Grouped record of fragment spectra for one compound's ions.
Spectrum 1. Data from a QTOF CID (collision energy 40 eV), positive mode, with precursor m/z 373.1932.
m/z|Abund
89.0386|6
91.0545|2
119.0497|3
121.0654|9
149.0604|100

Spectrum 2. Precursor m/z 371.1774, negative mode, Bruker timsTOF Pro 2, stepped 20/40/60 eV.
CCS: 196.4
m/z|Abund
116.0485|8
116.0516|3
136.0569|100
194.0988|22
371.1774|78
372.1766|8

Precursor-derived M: 372.1859 from 373.1932 as [M+H]+; 372.1847 from 371.1774 as [M-H]-.
{"formula": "C21H25FN2O3", "fragments": "from the [M-H]- precursor, 194.0988 C11H13FNO-; 136.0569 C8H7FN-", "smiles": "COCc1cccc(C(=O)NCC(c2cccc(F)c2)N2CCOCC2)c1"}
